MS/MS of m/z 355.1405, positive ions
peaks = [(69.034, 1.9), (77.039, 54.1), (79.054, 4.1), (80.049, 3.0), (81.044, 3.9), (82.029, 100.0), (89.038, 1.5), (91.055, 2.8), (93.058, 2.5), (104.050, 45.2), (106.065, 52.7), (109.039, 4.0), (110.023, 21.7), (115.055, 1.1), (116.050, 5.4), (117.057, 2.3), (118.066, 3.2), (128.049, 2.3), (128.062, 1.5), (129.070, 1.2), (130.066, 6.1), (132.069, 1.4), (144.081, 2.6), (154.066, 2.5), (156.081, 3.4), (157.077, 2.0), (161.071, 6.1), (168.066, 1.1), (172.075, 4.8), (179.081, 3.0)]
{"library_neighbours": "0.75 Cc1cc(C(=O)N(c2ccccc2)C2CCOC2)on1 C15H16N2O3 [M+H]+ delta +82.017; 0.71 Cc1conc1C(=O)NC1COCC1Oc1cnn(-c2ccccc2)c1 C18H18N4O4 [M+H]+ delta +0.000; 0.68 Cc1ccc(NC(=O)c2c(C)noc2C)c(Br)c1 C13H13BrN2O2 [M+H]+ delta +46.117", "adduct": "[M+H]+", "formula": "C18H18N4O4", "smiles": "Cc1nocc1C(=O)NC1COCC1Oc1cnn(-c2ccccc2)c1", "name": "3-methyl-N-[(3S,4S)-4-[(1-phenyl-1H-pyrazol-4-yl)oxy]oxolan-3-yl]-1,2-oxazole-4-carboxamide", "instrument": "Bruker timsTOF Pro 2", "collision_energy": "60 eV", "ccs": "183.4"}
